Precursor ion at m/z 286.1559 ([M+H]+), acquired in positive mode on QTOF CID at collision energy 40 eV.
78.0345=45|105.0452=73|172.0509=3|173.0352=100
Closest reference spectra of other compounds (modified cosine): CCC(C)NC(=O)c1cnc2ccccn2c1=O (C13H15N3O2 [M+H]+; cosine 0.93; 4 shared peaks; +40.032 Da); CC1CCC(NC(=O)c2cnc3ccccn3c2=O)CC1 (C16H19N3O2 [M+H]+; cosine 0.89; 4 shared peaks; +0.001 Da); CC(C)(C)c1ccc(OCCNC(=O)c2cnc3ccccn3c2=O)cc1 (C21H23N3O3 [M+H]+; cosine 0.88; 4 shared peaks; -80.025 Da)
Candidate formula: C16H19N3O2
Parent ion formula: C16H20N3O2+
Peak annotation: 173.0352 C9H5N2O2+; 172.0509 C9H6N3O+; 78.0345 C5H4N+
Structure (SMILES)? O=C(NCC1CCCCC1)c1cnc2ccccn2c1=O
